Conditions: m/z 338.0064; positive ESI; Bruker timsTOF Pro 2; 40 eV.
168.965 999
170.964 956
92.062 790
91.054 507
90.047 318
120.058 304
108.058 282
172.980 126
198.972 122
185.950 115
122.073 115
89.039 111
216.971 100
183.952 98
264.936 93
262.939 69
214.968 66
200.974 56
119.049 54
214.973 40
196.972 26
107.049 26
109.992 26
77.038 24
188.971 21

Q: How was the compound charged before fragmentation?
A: [M+H]+
Q: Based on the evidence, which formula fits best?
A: C11H16BrNO4S
Q: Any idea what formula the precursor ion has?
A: C11H17BrNO4S+
Q: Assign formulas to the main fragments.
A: 168.965 C7H6Br+; 92.062 C7H8+; 91.054 C7H7+
Q: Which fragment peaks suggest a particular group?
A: 77.038 = phenyl
Q: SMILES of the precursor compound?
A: COc1cc(C)c(Br)cc1S(=O)(=O)NCCCO
